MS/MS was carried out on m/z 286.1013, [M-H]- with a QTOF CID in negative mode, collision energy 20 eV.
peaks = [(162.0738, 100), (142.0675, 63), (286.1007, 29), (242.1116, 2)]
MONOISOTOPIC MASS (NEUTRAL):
287.1081
Possible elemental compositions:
C12H15F2N3O3 (+1.5 ppm), C10H17F4N3S (+2.2 ppm), C7H19ClFN7S (-3.3 ppm), C15H14FN3O2 (+5.5 ppm); 28 CHNOPSFCl formulas within 10 ppm
Q: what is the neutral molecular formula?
C12H15F2N3O3
Key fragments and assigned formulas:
162.0738 C7H10F2NO-, 142.0675 C7H9FNO-
Which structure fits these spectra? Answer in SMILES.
O=C(O)Cn1ccc(NC(=O)C2CCC(F)(F)CC2)n1
